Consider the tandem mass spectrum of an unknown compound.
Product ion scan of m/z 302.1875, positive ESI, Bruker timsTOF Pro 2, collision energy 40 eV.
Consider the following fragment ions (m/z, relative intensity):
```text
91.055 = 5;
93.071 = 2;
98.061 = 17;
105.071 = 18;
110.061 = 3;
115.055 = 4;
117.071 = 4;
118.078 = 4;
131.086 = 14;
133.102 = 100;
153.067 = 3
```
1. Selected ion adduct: [M+H]+
2. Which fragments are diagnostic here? 91.055 = benzyl/tropylium
3. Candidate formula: C17H23N3O2
4. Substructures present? urea; benzene ring
5. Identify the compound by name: 3-[(3,5-dimethyl-1,2-oxazol-4-yl)methyl]-1-[1-(3,5-dimethylphenyl)ethyl]urea
6. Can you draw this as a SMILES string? Cc1cc(C)cc(C(C)NC(=O)NCc2c(C)noc2C)c1
